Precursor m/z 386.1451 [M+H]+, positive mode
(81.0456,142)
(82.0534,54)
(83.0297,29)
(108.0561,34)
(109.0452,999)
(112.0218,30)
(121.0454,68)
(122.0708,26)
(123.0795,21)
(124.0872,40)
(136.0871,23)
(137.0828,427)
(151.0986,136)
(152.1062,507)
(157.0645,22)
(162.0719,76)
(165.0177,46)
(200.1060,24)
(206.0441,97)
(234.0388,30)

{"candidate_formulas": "C19H20FN5OS (+1.5 ppm), C16H21F2N5O2S (-1.5 ppm), C23H22ClF2N (-7.9 ppm), C14H25ClFN3O6 (-9.8 ppm); 105 CHNOPSFCl formulas within 10 ppm", "formula": "C19H20FN5OS", "fragments": "206.0441 C11H9FNS+; 124.0872 C6H10N3+; 112.0218 C5H6NS+; 109.0452 C7H6F+; 108.0561 C5H6N3+", "name": "N-{[2-(dimethylamino)pyrimidin-4-yl]methyl}-2-[(4-fluorophenyl)methyl]-4-methyl-1,3-thiazole-5-carboxamide", "smiles": "c1cc(F)ccc1Cc1nc(C)c(C(=O)NCc2ccnc(N(C)C)n2)s1", "instrument": "Bruker timsTOF Pro 2", "collision_energy": "60 eV", "ccs": "202.7"}
